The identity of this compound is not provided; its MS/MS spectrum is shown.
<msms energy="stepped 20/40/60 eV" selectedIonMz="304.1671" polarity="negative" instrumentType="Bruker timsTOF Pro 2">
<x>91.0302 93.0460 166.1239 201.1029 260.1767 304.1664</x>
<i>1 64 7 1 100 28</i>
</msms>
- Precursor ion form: [M-H]-
- Formula: C16H23N3O3
- Top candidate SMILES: CC(C)NC(=O)C1CCCC(Nc2cccc(C(=O)O)n2)C1
